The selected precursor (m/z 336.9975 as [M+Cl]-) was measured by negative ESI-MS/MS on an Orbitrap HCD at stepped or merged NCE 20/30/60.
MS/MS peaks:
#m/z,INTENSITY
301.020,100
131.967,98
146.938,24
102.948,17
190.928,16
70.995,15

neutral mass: 302.0281
precursor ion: C15H11Cl2N2OS-
fragments: 301.020 C15H10ClN2OS-
neutral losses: ClH (hydrogen chloride) to 301.020
formula: C15H11ClN2OS
rdbe: 11
groups: amide; benzene ring; thiazole; aryl chloride
smiles: Cc1nc(Cl)sc1C(=O)Nc1ccc2ccccc2c1
